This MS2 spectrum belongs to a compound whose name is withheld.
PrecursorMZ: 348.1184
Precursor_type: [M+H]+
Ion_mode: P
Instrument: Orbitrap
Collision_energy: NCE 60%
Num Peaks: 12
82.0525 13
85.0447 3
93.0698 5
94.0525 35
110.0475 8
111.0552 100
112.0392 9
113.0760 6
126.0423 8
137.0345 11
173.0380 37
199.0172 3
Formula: C14H19F2N3O3S
Smiles: CS(=O)(=O)c1ccnc(NC(=O)NCCC2CCC(F)(F)C2)c1
